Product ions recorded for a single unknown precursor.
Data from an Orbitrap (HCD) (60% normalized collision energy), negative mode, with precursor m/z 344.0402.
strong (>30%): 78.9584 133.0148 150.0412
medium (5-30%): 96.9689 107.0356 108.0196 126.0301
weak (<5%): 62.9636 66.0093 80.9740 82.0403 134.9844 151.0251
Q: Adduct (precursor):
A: [M-H]-
Q: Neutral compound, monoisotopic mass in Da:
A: 345.0474
Q: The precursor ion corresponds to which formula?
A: C10H11N5O7P-
Q: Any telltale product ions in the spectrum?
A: 78.9584 = metaphosphate
Q: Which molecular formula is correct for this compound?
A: C10H12N5O7P
Q: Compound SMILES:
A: NC1=NC(=O)C2N=CN(C3OC4COP(=O)(O)OC4C3O)C2=N1
